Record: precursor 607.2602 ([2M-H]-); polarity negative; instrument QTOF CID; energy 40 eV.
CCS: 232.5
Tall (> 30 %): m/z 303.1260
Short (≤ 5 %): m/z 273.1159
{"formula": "C15H17FN4O2", "precursor_ion": "C30H33F2N8O4-", "fragments": "303.1260 C15H16FN4O2-", "groups": "amide, benzene ring, aryl fluoride", "smiles": "CCc1ccc(F)cc1C(=O)NC1CCOC1c1ncn[nH]1"}
